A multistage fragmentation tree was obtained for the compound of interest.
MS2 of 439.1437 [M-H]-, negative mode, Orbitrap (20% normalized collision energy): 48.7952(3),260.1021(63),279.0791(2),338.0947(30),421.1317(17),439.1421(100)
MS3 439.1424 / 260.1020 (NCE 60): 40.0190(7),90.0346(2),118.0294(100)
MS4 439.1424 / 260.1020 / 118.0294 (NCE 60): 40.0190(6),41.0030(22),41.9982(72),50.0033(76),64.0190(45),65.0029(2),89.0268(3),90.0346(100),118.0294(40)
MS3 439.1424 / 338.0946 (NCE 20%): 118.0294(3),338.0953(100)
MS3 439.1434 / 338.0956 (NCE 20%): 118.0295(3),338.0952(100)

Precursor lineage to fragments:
C22H23N4O4S-, minus C4H7NO2 gives C18H16N3O2S-
Formula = C22H24N4O4S
Smiles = COCCNC(=O)c1c(NC(=O)c2cc(-c3ccccc3O)n[nH]2)sc2c1CCCC2
